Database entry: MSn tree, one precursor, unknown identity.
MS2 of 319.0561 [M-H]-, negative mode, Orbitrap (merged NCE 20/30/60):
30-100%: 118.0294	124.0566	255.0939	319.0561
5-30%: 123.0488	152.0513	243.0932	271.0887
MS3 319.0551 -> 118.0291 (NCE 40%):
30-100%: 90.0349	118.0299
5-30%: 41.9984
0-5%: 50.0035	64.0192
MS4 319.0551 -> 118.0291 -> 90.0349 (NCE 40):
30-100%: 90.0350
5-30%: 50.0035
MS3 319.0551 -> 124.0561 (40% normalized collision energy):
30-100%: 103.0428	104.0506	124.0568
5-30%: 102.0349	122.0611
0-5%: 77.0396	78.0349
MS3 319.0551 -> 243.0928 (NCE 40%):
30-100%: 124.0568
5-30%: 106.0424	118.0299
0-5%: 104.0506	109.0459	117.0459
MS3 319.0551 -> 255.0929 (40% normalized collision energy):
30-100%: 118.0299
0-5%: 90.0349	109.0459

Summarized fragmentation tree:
C15H12FN2O3S- -(C8H8FNO2S)-> C7H4NO- -(CO)-> C6H4N-
C15H12FN2O3S- -(C8H5NO3S)-> C7H7FN-
1. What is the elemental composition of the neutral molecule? C15H13FN2O3S
2. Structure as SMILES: Cc1ccc(NS(=O)(=O)Cc2noc3ccccc23)cc1F
